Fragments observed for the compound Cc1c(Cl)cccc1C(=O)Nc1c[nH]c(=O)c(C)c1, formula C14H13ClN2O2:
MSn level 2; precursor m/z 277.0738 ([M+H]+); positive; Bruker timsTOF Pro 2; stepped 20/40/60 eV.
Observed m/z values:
277.0745		1000 "C14H14ClN2O2+"
259.0637		113 "C14H12ClN2O+"
153.0110		219 "C8H6ClO+"
152.0265		61 "C8H7ClN+"
151.0508		30 "C7H7N2O2+"
125.0156		362 "C7H6Cl+"
98.9999		44
89.0390		83 "C7H5+"
CCS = 170.3
